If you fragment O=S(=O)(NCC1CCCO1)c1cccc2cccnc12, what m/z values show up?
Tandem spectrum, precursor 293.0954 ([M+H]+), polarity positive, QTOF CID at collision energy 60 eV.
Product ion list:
strong (>30%): 101.039 128.050 [C9H6N+]
medium (5-30%): 75.023 77.039 [C6H5+] 102.037 [C4H8NS+]
weak (<5%): 116.050 127.043
